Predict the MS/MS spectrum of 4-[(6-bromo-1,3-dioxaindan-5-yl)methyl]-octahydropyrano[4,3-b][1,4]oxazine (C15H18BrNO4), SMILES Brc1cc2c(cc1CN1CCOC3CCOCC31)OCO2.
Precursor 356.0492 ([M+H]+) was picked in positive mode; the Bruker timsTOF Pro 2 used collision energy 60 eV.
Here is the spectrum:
m/z 212.955 (100)(C8H6BrO2+) m/z 78.047 (77)(C6H6+) m/z 154.950 (36)(C6H4Br+) m/z 76.031 (21)(C6H4+) m/z 182.945 (20)(C7H4BrO+) m/z 75.023 (18)(C6H3+)
